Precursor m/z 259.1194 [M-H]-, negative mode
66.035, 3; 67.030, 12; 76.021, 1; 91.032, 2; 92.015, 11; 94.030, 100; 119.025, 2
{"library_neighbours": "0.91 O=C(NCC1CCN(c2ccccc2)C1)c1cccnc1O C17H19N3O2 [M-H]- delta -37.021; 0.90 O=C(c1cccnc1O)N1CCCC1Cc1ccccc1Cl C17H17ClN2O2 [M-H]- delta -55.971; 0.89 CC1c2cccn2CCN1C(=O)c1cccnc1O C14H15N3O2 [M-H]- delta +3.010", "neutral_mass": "260.1273", "formula": "C13H16N4O2", "smiles": "CC(CNC(=O)c1cccnc1O)Cn1cccn1", "instrument": "Bruker timsTOF Pro 2", "collision_energy": "60 eV", "ccs": "160.2"}
